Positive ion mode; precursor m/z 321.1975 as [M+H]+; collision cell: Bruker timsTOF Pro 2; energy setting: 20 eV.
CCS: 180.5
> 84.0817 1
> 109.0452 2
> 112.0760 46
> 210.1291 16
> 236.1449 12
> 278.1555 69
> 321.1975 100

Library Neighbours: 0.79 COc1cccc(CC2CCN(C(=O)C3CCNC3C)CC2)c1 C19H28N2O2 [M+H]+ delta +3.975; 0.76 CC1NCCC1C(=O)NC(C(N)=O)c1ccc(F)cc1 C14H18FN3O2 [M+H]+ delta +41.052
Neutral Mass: 320.1900
Formula: C18H25FN2O2
Precursor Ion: C18H26FN2O2+
Fragments: 278.1555 C16H21FNO2+, 236.1449 C14H19FNO+, 210.1291 C12H17FNO+, 112.0760 C6H10NO+
Groups: amide; secondary amine; benzene ring; piperidine; pyrrolidine; aryl fluoride
Smiles: CC1NCCC1C(=O)N1CCC(OCc2ccc(F)cc2)CC1
